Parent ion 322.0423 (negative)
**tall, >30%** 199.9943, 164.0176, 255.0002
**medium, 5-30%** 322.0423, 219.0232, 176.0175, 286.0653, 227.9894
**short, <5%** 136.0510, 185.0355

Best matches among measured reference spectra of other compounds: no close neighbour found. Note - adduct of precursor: [M-H]-. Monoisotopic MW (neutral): 323.0495. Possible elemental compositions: C14H14ClN3O2S (+0.2 ppm), C20H9N3S (-6.6 ppm), C9H14FN5O3S2 (-8.2 ppm), C8H12F3NO9 (+9.8 ppm); 87 CHNOPSFCl formulas within 10 ppm. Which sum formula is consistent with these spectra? C14H14ClN3O2S. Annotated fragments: 286.0653 C14H12N3O2S-; 199.9943 C8H7ClNOS-; 176.0175 C9H6NOS-; 164.0176 C8H6NOS-; 136.0510 C6H6N3O-. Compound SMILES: C1(C(=O)NCc2nc(C3CC3)no2)CC1c1ccc(Cl)s1. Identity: (1R,2R)-2-(5-chlorothiophen-2-yl)-N-[(3-cyclopropyl-1,2,4-oxadiazol-5-yl)methyl]cyclopropane-1-carboxamide. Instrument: Bruker timsTOF Pro 2. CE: 20 eV. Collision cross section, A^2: 183.9.
